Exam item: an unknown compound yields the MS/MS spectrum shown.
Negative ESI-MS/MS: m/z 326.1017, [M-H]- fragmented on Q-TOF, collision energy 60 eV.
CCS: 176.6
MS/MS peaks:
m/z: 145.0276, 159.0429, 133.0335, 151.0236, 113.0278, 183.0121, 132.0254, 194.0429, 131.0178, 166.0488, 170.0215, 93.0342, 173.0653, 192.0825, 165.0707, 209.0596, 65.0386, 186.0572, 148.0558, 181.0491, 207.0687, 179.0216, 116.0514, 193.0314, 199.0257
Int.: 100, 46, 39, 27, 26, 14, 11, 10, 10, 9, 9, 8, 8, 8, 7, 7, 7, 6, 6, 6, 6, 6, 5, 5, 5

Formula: C16H16F3NO3
Smiles: O=C(O)CN(Cc1ccc(C(F)(F)F)cc1)C(=O)C1CC=CC1
